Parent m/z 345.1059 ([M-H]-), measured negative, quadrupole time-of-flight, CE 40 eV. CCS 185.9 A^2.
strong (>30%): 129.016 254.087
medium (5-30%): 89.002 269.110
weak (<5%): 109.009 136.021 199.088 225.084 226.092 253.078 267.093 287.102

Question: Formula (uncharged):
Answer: C18H16F2N2O3
Question: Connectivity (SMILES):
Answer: CN1C(=O)CCc2cc(NC(=O)COc3ccc(F)cc3F)ccc21
